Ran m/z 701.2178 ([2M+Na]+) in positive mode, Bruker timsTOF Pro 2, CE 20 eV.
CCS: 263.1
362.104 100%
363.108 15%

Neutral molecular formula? C16H21NO5S
